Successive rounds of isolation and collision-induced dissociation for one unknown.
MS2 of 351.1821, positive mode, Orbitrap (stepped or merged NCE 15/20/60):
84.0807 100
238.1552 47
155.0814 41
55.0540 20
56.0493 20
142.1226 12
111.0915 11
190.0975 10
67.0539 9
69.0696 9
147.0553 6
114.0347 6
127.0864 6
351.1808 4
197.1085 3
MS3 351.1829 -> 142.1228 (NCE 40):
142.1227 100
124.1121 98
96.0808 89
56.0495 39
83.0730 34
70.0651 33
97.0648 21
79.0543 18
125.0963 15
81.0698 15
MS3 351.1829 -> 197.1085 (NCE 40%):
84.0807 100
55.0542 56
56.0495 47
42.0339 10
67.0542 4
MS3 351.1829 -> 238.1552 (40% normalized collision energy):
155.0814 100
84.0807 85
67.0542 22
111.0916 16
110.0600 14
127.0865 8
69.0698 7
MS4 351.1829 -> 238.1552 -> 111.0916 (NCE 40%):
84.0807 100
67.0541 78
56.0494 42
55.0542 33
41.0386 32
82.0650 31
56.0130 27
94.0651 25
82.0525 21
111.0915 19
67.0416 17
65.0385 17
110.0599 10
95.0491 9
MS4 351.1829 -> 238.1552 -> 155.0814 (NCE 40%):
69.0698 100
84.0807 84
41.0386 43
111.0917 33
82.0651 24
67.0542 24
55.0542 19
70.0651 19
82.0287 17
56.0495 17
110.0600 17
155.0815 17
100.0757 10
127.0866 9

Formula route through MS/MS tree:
C17H24FN4O3+ -(C7H10N2O2)-> C10H14FN2O+
C17H24FN4O3+ -(C5H4FNO)-> C12H20N3O2+ -(C6H9NO2)-> C6H11N2+
C17H24FN4O3+ -(C5H4FNO)-> C12H20N3O2+ -(C5H9N)-> C7H11N2O2+
1. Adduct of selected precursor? [M+H]+
2. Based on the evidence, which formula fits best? C17H23FN4O3
3. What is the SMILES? O=C1NCCCCC1NC(=O)N1CCC(Oc2ncccc2F)CC1
